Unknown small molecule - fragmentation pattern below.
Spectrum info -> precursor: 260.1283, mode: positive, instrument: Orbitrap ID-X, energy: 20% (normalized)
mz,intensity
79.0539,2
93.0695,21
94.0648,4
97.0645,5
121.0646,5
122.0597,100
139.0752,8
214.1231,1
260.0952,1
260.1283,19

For [M+H]+ the neutral molecule weighs 260.1283 - 1.0073 = 259.1210.
Entry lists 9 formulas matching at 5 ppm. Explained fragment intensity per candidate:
C15H17NO3 +0.7 ppm, 100%
C8H17N7OS -2.0 ppm, 99%
C12H18FNO4 -3.7 ppm, 100%
Coverage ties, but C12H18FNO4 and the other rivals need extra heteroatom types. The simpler C15H17NO3 is right (+0.7 ppm; RDBE 8).
Product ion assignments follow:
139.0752 C8H11O2+, loss of C7H7NO
122.0597 C7H8NO+, loss of C8H10O2
121.0646 C8H9O+, loss of C7H9NO2
97.0645 C6H9O+, loss of C9H9NO2
94.0648 C6H8N+, loss of C9H10O3
93.0695 C7H9+, loss of C8H9NO3
Each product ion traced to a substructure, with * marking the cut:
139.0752 *C(C=CC=CC)CC(=O)O
122.0597 *Nc1ccc(C=O)cc1
121.0646 *C(=O)CC(*)C=CC=CC
94.0648 *NC(*)C=CC=CC
We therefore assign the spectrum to CC=CC=CC(CC(=O)O)Nc1ccc(C=O)cc1, a compound of formula C15H17NO3.
Can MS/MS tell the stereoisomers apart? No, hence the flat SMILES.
